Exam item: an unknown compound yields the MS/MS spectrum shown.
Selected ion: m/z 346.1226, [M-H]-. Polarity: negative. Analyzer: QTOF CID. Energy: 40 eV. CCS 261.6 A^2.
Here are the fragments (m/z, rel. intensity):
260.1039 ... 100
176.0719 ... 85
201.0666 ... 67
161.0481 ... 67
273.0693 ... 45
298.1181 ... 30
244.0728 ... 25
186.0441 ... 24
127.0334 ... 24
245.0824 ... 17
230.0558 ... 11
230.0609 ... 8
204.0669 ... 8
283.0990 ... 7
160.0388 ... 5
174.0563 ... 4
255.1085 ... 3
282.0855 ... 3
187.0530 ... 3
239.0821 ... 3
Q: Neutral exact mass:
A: 347.1304
Q: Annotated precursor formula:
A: C17H20N3O3S-
Q: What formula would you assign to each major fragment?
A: 201.0666 C11H9N2O2-, 176.0719 C10H10NO2-, 161.0481 C9H7NO2-
Q: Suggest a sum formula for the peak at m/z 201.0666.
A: C11H9N2O2-
Q: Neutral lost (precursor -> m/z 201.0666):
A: C6H11NOS
Q: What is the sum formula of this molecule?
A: C17H21N3O3S
Q: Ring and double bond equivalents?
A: 9
Q: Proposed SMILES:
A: CCc1cnc(NC(=O)N2CCc3cc(OC)c(OC)cc3C2)s1
